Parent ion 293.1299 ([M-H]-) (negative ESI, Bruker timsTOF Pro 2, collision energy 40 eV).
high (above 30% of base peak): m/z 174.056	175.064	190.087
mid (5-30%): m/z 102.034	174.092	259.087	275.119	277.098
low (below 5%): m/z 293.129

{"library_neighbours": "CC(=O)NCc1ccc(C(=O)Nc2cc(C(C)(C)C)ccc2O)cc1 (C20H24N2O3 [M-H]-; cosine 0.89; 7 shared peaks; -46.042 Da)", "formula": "C18H18N2O2", "fragments": "277.098 C17H13N2O2-; 275.119 C18H15N2O-; 259.087 C17H11N2O-; 190.087 C11H12NO2-; 175.064 C10H9NO2-; 174.092 C11H12NO-; 174.056 C10H8NO2-; 102.034 C7H4N-", "smiles": "c1cc(C(=O)Nc2cc(C(C)(C)C)ccc2O)ccc1C#N"}
